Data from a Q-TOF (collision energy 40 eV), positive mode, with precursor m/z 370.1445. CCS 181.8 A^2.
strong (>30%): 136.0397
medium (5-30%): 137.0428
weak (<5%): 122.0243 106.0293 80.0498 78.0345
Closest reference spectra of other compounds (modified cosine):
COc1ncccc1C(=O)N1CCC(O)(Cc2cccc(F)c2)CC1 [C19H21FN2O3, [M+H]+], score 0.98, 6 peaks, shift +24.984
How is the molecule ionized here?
[M+H]+
Neutral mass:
369.1358
Composition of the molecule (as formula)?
C16H23N3O5S
What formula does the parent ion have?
C16H24N3O5S+
Detected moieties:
amide, methoxy, sulfonamide, pyridine, piperidine, morpholine
Deduced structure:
COc1ncccc1C(=O)N1CCCC(S(=O)(=O)N2CCOCC2)C1
